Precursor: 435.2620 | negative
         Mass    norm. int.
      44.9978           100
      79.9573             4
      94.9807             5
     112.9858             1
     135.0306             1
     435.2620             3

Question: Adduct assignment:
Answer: [M+HCOO]-
Question: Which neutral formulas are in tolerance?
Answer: C14H34N10OS (+0.1 ppm), C21H34N4O3 (+1.8 ppm), C11H32F2N10O3 (+2.8 ppm), C16H35ClN8O (+4.0 ppm); 11 CHNOPSFCl formulas within 5 ppm
Question: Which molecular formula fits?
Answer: C21H34N4O3
Question: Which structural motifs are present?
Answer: methoxy; tertiary amine; aniline nitrogen; urea; benzene ring; piperidine; morpholine
Question: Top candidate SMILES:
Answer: COc1ccccc1N1CCC(NC(=O)NCCN2CCOC(C)(C)C2)CC1
Question: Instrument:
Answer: Orbitrap ID-X, MSn scans merged into one pseudo-MS2
Question: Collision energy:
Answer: stepped or merged NCE 15/20/40/60
